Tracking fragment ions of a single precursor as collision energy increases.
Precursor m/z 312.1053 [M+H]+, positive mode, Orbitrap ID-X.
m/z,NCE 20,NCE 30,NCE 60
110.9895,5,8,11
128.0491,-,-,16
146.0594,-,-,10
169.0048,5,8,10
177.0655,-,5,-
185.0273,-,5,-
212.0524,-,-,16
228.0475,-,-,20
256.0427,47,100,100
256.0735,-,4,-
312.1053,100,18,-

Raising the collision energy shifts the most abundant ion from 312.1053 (C18H18NO2S+) to 256.0427 (C14H10NO2S+).
Question: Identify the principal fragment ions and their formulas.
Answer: 256.0427 C14H10NO2S+, 228.0475 C13H10NOS+, 212.0524 C13H10NS+, 146.0594 C9H8NO+, 128.0491 C9H6N+
Question: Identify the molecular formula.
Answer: C18H17NO2S
Question: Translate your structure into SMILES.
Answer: C(CC)COC(=O)c1cc(-c2cccs2)nc2ccccc12
